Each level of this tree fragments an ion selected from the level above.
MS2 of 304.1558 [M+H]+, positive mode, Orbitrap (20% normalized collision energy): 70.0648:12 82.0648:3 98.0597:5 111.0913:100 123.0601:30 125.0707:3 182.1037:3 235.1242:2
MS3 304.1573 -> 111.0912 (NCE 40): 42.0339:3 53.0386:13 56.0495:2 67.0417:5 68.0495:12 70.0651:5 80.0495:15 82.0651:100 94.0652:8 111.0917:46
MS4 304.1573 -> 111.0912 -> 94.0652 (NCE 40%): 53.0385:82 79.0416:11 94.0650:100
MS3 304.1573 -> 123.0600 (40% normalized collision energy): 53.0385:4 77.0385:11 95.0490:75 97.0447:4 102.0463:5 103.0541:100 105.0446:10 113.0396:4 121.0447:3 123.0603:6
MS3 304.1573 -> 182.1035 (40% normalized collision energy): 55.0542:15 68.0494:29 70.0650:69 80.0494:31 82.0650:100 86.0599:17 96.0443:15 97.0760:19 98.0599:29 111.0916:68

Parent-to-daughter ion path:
C15H19FN5O+ -(C9H8FN3O)-> C6H11N2+ -(H3N)-> C6H8N+
C15H19FN5O+ -(C7H11N5O)-> C8H8F+
C15H19FN5O+ -(C8H7F)-> C7H12N5O+
FORMULA	C15H18FN5O
SMILES	CC(NC(=O)C1CCNc2c1nnn2C)c1ccc(F)cc1
